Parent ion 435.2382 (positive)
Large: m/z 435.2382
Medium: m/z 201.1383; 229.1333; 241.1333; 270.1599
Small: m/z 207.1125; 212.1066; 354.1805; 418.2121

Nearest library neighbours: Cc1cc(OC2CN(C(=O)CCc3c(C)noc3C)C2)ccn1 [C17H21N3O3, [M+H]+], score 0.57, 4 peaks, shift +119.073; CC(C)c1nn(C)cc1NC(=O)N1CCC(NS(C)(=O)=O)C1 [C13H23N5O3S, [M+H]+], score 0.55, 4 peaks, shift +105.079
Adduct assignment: [M+H]+
Neutral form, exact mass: 434.2318
Possible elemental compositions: C12H35ClN10O3S (+1.5 ppm), C25H30N4O3 (-2.0 ppm), C19H36Cl2N6O (-4.2 ppm); 56 CHNOPSFCl formulas within 5 ppm
Assigned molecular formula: C25H30N4O3
Assign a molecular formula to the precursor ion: C25H31N4O3+
Which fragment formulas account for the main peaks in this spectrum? 270.1599 C16H20N3O+, 229.1333 C14H17N2O+, 201.1383 C13H17N2+
State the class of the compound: Organic acids and derivatives > Carboxylic acids and derivatives
Suggested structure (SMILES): c1c(CNC(=O)CN2CCC3(CC2)N=C(c2ccc(C)c(C)c2)C(=O)N3)cccc1OC
Instrument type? Orbitrap ID-X
Which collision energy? NCE 20
